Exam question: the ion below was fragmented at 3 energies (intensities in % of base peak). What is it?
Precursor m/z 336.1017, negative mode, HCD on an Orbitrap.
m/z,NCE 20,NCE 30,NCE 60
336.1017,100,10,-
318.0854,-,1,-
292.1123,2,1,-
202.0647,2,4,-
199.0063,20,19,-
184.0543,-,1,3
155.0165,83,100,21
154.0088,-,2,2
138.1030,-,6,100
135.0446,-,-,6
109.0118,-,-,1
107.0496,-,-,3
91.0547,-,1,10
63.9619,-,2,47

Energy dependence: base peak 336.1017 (C15H18N3O4S-) at low CE -> 138.1030 (C7H12N3-) at high CE.
adduct	[M-H]-
formula	C15H19N3O4S
smiles	Cc1ccc(S(=O)(=O)Nc2cc(C(C)(C)C)[nH]n2)cc1C(=O)O
